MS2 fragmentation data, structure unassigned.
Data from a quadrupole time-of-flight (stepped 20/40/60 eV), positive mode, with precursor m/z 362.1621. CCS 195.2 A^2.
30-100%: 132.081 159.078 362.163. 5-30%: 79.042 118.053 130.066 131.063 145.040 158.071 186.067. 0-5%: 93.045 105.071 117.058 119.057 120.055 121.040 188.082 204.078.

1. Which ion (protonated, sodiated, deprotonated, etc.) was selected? [M+H]+
2. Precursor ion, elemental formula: C20H20N5O2+
3. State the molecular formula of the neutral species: C20H19N5O2
4. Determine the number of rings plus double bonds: 14
5. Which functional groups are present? amide; benzene ring; pyridine; pyrazole
6. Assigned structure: Cc1c(C(=O)N2CCc3ccccc3C2C(N)=O)cnn1-c1ccncc1
